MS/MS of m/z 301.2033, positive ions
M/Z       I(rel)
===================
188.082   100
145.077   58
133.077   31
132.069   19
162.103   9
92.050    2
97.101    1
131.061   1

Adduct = [M+H]+
Neutral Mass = 300.1950
Formula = C17H24N4O
Precursor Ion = C17H25N4O+
Fragments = 188.082 C10H10N3O+, 162.103 C9H12N3+, 145.077 C9H9N2+, 133.077 C8H9N2+, 132.069 C8H8N2+
Smiles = CC1CCCCC1NC(=O)NCCc1nc2ccccc2[nH]1
Instrument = Bruker timsTOF Pro 2
Collision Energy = 40 eV
Ccs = 178.6
